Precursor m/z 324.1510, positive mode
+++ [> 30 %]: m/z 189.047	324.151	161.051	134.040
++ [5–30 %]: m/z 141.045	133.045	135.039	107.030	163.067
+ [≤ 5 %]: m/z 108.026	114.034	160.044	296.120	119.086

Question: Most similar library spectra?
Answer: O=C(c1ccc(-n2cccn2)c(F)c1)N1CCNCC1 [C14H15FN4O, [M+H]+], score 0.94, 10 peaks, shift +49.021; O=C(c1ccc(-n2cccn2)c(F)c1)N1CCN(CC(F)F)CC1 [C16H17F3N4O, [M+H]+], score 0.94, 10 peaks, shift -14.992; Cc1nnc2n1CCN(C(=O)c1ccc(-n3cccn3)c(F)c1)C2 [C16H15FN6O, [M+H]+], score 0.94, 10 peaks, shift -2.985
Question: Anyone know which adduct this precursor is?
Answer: [M+H]+
Question: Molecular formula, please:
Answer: C19H18FN3O
Question: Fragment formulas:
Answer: 189.047 C10H6FN2O+; 163.067 C9H8FN2+; 161.051 C9H6FN2+; 141.045 C9H5N2+; 107.030 C7H4F+
Question: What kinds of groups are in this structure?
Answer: amide, benzene ring, pyrazole, aryl fluoride
Question: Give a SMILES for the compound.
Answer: CCc1cccc(C)c1NC(=O)c1ccc(-n2cccn2)c(F)c1
Question: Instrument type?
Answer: Bruker timsTOF Pro 2
Question: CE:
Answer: 20/40/60 eV combined
Question: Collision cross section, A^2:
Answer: 257.8
